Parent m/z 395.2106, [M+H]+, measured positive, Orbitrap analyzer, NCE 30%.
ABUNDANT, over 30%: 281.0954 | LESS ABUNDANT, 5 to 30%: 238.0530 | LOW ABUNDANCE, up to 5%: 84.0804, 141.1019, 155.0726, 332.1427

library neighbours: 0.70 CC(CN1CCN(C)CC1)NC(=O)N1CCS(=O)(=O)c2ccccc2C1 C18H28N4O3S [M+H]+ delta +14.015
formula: C19H30N4O3S
smiles: CNC1CCCN(C(=O)c2cc(S(=O)(=O)N(C)C)ccc2N2CCCC2)C1
